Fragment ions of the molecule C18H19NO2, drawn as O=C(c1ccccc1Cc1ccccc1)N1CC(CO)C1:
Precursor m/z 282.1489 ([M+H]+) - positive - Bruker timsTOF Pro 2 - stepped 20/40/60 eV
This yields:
**over 30%** 91.0543 [C7H7+]	146.0605 [C9H8NO+]	177.0703 [C14H9+]	195.0812 [C14H11O+]	282.1497 [C18H20NO2+]
**5 to 30%** 119.0496 [C8H7O+]	152.0624	165.0705 [C13H9+]	176.0626 [C14H8+]	178.0771 [C14H10+]	194.0731 [C14H10O+]	204.1028 [C12H14NO2+]
Collision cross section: 163.1
